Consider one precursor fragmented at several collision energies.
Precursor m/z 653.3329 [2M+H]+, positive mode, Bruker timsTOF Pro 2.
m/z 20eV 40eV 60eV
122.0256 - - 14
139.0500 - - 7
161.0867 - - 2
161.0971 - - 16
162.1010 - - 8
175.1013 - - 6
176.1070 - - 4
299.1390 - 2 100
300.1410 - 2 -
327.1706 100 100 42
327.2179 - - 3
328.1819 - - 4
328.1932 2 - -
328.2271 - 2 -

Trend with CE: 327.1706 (C19H23N2O3+) dominant early, 299.1390 (C17H19N2O3+) dominant late.
Assigned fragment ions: 327.1706 C19H23N2O3+; 299.1390 C17H19N2O3+; 161.0971 C11H13O+; 122.0256 C6H4NO2+. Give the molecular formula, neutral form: C19H22N2O3. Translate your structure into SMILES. CCOc1cc(C(=O)N2CCC(c3ccc(OC)cc3)C2)ccn1. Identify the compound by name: 2-ethoxy-4-[3-(4-methoxyphenyl)pyrrolidine-1-carbonyl]pyridine.
